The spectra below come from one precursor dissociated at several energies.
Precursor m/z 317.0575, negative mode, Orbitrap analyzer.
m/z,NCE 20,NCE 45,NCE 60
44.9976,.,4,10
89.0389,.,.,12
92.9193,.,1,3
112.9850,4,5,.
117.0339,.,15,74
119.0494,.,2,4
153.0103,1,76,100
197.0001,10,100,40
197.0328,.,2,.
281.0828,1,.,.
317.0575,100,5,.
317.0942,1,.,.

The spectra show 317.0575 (C17H14ClO4-) as the strongest signal at low energy, with 153.0103 (C8H6ClO-) taking its place at high energy.
Question: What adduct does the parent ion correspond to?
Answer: [M-H]-
Question: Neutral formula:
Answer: C17H15ClO4
Question: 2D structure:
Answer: c1(CCOC(=O)C=Cc2ccc(Cl)c(O)c2)cccc(O)c1
